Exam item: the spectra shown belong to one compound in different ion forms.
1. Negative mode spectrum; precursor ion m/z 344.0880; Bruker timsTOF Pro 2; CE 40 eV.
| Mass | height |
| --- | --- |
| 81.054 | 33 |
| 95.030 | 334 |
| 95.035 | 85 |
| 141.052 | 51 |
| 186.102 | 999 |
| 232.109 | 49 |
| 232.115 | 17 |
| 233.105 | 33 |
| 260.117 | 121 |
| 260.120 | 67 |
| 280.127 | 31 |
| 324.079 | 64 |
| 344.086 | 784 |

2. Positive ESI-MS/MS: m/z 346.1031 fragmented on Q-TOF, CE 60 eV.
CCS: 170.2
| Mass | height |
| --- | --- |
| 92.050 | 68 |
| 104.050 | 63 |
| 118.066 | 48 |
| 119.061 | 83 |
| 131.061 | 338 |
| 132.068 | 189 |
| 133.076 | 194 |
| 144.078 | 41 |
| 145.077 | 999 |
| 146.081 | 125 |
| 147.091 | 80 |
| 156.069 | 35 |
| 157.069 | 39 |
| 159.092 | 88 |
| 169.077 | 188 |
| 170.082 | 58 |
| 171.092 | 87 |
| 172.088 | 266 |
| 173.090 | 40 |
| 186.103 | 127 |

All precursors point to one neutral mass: 345.0953 from 344.0880 as [M-H]-, 345.0958 from 346.1031 as [M+H]+.
What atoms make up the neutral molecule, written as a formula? C17H16FN3O2S
Identify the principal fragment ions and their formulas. from the [M-H]- precursor, 324.079 C17H14N3O2S-, 186.102 C11H12N3-, 95.030 C6H4F-
Elucidated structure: Cc1cc(C)n(-c2ccccc2NS(=O)(=O)c2ccccc2F)n1
